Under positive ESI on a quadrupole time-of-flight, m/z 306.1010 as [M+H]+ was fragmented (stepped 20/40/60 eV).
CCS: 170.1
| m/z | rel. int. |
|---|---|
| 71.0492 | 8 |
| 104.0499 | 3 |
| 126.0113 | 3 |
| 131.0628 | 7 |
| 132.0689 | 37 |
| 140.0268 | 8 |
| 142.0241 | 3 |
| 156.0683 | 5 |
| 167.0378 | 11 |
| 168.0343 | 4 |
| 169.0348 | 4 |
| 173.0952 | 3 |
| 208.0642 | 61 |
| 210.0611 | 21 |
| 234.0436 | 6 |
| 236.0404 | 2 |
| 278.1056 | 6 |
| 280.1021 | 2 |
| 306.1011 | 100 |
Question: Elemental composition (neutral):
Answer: C15H16ClN3O2
Question: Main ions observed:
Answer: 278.1056 C14H17ClN3O+, 234.0436 C11H9ClN3O+, 208.0642 C10H11ClN3+, 156.0683 C10H8N2+, 71.0492 C4H7O+
Question: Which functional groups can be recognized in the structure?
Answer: amide, benzene ring, pyrazole, aryl chloride
Question: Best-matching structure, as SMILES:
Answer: c1(NC(=O)C2CCCO2)cc(C)nn1-c1ccc(Cl)cc1
